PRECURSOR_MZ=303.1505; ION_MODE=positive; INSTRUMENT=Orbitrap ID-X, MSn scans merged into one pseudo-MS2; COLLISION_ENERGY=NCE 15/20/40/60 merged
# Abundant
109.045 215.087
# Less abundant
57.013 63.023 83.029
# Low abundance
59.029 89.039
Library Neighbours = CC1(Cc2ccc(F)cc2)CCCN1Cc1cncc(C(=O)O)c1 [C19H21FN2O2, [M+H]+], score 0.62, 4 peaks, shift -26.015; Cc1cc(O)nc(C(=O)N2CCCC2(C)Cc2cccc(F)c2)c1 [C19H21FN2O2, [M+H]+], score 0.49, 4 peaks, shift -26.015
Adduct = [M+H]+
Formula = C17H19FN2O2
Precursor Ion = C17H20FN2O2+
Fragments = 215.087 C14H12FO+; 109.045 C7H6F+; 63.023 C5H3+
Rdbe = 9
Smiles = CC(NCc1ccc(OCc2cccc(F)c2)cc1)C(N)=O
Name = Safinamide
